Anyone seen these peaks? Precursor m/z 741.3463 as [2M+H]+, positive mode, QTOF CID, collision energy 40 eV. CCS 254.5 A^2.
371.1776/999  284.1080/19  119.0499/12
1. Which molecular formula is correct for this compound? C21H23FN2O3
2. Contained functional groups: amide; tertiary amine; benzene ring; morpholine; aryl fluoride
3. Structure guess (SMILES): O=C(c1cccc(CN2CCOCC2)c1)N1CCOc2cccc(F)c2C1
